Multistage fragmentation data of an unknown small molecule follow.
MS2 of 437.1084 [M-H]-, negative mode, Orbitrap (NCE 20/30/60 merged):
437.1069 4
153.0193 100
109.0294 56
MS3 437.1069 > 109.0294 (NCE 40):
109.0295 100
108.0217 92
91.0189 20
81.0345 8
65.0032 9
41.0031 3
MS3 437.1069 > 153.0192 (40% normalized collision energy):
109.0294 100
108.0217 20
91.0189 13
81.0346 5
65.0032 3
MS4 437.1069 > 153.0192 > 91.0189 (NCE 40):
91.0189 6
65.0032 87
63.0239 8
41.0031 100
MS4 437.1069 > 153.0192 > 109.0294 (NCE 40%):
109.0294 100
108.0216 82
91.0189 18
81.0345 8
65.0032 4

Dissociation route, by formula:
C20H21O11- -(C14H16O9)-> C6H5O2-
C20H21O11- -(C13H16O7)-> C7H5O4- -(CH2O3)-> C6H3O-
C20H21O11- -(C13H16O7)-> C7H5O4- -(CO2)-> C6H5O2-
FORMULA: C20H22O11
SMILES: O=C(OCc1ccc(OC2OC(CO)C(O)C(O)C2O)c(O)c1)c1ccc(O)c(O)c1
NAME: Oreganol
